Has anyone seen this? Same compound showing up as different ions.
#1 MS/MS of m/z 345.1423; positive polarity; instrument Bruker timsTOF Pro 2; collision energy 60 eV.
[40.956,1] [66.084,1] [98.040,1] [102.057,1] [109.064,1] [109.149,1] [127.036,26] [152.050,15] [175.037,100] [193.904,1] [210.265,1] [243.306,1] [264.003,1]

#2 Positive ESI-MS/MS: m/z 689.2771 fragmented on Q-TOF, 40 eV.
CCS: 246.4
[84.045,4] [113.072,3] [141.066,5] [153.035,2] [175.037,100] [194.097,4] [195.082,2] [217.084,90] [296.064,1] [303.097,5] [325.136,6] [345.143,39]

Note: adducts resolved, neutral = 344.1350 from 345.1423 as [M+H]+, 344.1349 from 689.2771 as [2M+H]+.
Assigned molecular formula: C16H19F3N2O3
Assign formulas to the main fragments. from the [2M+H]+ precursor, 325.136 C16H19F2N2O3+; 217.084 C11H12F3O+; 194.097 C11H13FNO+; 175.037 C8H6F3O+; 141.066 C6H9N2O2+
Structure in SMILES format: CC(C)Oc1ccc(CNC(=O)C2CCC(=O)N2)c(C(F)(F)F)c1
Proper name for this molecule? (2R)-5-oxo-N-{[4-(propan-2-yloxy)-2-(trifluoromethyl)phenyl]methyl}pyrrolidine-2-carboxamide
